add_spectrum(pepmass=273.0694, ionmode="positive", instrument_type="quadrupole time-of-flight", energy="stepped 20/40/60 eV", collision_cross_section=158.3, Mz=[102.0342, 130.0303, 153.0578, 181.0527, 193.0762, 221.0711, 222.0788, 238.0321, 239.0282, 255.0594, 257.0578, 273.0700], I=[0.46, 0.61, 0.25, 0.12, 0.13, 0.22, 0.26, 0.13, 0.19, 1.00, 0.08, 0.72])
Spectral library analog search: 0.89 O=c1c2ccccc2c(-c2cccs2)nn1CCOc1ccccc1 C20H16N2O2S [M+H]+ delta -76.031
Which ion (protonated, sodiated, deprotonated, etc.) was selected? [M+H]+
Which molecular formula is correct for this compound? C14H12N2O2S
Which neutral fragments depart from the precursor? H2O (water) to 255.0594
Substructure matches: alcohol, benzene ring, thiophene
Resolved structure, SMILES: O=c1c2ccccc2c(-c2cccs2)nn1CCO
